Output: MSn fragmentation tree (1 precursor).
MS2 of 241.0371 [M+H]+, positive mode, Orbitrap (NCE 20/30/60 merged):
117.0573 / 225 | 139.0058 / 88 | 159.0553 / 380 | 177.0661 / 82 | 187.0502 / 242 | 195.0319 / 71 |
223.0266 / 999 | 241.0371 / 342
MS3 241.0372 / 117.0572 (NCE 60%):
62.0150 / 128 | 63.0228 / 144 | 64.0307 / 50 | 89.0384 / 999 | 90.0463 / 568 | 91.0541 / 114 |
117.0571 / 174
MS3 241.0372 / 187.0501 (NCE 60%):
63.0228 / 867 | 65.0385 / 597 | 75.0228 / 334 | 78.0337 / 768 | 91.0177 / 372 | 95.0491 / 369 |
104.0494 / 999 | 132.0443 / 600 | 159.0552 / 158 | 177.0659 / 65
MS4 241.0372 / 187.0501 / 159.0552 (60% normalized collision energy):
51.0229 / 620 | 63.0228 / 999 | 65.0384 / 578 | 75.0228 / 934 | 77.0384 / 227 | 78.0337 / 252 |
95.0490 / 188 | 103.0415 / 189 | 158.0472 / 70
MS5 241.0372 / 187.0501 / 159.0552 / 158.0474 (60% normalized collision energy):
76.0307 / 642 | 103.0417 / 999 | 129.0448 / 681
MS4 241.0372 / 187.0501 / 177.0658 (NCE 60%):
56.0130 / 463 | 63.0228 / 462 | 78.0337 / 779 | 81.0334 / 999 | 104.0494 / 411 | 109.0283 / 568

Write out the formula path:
C10H10ClN2O3+, minus C2H3ClNO3 gives C8H7N+
C10H10ClN2O3+, minus ClH3O gives C10H7N2O2+, minus CO gives C9H7N2O+, minus H gives C9H6N2O+
Q: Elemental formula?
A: C10H9ClN2O3
Q: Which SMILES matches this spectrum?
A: O=C(O)c1ccc(Cl)c(N2CCNC2=O)c1
Q: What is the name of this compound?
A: 4-chloro-3-(2-oxoimidazolidin-1-yl)benzoic acid
